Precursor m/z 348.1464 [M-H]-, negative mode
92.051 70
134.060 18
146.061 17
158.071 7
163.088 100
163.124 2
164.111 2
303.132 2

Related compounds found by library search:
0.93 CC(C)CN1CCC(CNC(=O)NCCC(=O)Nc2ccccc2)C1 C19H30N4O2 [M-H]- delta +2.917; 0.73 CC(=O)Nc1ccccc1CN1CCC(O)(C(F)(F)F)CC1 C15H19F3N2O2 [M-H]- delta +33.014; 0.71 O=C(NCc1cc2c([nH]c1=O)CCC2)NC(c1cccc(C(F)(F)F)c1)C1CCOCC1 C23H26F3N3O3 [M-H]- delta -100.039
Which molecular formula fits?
C19H19N5O2
Ion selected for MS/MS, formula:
C19H18N5O2-
Major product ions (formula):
163.088 C9H11N2O-, 134.060 C8H8NO-, 92.051 C6H6N-
Canonical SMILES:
O=C(CCNC(=O)Nc1ccn(-c2ccccc2)n1)Nc1ccccc1
Which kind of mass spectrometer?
Bruker timsTOF Pro 2
CE:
40 eV
CCS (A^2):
185.7
